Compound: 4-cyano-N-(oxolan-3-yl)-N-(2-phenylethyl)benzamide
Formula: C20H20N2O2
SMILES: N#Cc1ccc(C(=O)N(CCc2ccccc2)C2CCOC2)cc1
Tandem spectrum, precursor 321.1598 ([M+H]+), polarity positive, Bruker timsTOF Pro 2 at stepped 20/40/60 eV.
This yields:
dominant (above 30% of base peak): [321.1600, 105.0702]
intermediate (5-30%): [130.0296, 103.0545, 79.0542, 77.0384]
minor (below 5%): [102.0341]
CCS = 177.8
